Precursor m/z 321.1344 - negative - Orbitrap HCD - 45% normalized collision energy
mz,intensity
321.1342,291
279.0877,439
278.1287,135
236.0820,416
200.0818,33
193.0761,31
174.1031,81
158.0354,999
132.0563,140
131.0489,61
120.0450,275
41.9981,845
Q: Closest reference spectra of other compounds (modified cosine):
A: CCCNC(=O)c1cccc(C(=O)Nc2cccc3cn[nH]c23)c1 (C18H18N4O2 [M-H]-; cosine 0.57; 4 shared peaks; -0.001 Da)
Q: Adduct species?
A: [M-H]-
Q: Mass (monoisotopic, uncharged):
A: 322.1430
Q: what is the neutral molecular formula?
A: C18H18N4O2
Q: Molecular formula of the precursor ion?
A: C18H17N4O2-
Q: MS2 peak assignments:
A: 279.0877 C15H11N4O2-, 158.0354 C8H4N3O-, 41.9981 CNO-
Q: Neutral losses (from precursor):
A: C3H6 (propene) to 279.0877
Q: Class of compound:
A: Organoheterocyclic compounds / Benzimidazoles
Q: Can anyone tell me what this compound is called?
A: Takinib
Q: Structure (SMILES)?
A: CCCn1c(NC(=O)c2cccc(C(N)=O)c2)nc2ccccc21
